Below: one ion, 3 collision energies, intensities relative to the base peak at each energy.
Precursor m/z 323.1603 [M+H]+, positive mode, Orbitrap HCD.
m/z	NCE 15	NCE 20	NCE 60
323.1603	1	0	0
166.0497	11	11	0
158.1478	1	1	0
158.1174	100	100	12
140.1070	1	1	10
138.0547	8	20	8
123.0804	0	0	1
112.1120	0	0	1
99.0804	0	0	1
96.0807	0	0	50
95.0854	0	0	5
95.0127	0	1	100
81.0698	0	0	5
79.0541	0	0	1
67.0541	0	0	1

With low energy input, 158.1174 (C8H16NO2+) is the prominent product ion; with high energy input, 95.0127 (C5H3O2+) is.
Empirical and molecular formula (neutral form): C16H22N2O5
Tentative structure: CC(NC(=O)c1ccco1)C(=O)N1CCCC(CCC(=O)O)C1
